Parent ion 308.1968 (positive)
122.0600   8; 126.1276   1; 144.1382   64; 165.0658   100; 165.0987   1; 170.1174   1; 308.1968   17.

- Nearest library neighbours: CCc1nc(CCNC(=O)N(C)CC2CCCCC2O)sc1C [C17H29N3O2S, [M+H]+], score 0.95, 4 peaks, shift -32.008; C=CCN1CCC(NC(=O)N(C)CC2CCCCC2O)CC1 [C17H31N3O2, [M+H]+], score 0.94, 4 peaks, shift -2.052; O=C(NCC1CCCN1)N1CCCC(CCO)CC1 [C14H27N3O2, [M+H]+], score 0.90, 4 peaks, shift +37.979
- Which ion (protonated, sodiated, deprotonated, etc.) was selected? [M+H]+
- Identify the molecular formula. C16H25N3O3
- Annotate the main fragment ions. 165.0658 C8H9N2O2+, 144.1382 C8H18NO+, 122.0600 C7H8NO+
- Top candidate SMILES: COc1ccc(CNC(=O)N2CCC(O)CC(C)(C)C2)nc1
- MS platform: Orbitrap ID-X
- Energy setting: 20% (normalized)
